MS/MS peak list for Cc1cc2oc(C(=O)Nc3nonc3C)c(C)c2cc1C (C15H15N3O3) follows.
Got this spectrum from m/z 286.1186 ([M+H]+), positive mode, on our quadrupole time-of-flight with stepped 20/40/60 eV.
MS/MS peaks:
91.055:10 115.055:10[C9H7+] 116.063:12[C9H8+] 128.063:5[C10H8+] 129.070:3[C10H9+] 131.087:20[C10H11+] 133.102:4[C10H13+] 161.097:12[C11H13O+] 186.092:2[C12H12NO+] 187.077:100[C12H11O2+] 229.099:2 256.121:3 286.119:14[C15H16N3O3+]
